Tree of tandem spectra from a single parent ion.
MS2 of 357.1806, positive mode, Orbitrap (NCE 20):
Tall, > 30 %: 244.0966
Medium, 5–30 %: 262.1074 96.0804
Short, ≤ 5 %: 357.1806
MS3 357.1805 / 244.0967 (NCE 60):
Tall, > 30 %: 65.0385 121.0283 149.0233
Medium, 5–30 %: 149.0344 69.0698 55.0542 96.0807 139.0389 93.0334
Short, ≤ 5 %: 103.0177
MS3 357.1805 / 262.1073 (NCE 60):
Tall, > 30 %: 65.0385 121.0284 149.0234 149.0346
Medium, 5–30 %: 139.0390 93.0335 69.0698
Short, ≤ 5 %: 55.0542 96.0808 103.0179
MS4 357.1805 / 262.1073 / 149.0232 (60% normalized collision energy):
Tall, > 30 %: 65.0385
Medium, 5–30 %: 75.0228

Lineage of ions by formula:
C20H25N2O4+, minus C6H11NO gives C14H14NO3+
Q: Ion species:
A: [M+H]+
Q: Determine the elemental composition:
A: C20H24N2O4
Q: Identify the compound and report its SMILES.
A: O=C1CCCCCN1C(=O)c1cccc(C(=O)N2CCCCCC2=O)c1
